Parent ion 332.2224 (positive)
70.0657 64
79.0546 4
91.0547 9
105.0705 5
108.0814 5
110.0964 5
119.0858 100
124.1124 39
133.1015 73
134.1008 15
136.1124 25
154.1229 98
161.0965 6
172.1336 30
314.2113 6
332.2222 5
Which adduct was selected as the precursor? [M+H]+
Formula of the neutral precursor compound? C20H29NO3
Indicative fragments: 91.0547 = benzyl/tropylium, 70.0657 = pyrrolinium (proline/pyrrolidine immonium)
Total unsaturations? 7
Enter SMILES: Cc1cc(C)cc(CCC(=O)N2CCCC2C2COCCC2O)c1
Instrument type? Bruker timsTOF Pro 2
Which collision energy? 40 eV
CCS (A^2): 175.0
